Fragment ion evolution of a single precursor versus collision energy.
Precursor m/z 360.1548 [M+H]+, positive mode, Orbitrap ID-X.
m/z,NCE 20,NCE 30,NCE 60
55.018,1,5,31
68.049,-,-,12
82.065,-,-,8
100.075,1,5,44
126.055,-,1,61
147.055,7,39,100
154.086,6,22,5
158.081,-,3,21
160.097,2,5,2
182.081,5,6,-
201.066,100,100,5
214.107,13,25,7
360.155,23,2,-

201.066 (C11H9N2O2+) dominates at low energy and 147.055 (C8H7N2O+) at high energy.
FRAGMENTS	214.107 C10H16NO4+, 201.066 C11H9N2O2+, 158.081 C7H12NO3+, 154.086 C8H12NO2+, 147.055 C8H7N2O+, 126.055 C6H8NO2+, 100.075 C5H10NO+, 68.049 C4H6N+
FORMULA	C18H21N3O5
SMILES	COC(=O)C1CC(OC)CN1C(=O)CCn1cnc2ccccc2c1=O
